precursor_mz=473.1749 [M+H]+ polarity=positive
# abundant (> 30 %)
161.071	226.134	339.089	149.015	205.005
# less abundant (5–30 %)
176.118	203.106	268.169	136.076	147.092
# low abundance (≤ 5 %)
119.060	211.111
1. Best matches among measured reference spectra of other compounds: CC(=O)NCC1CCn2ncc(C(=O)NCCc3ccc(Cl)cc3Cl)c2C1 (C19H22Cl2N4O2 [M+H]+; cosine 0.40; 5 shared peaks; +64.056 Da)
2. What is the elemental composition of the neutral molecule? C27H25ClN4O2
3. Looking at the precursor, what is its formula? C27H26ClN4O2+
4. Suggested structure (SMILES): O=C(c1ccc(-c2ccc(Cl)cc2)o1)N(Cc1ccccn1)c1ccc(N2CCNCC2)cc1
5. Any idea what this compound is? MK2-IN-1
6. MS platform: Orbitrap ID-X
7. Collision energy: NCE 60%
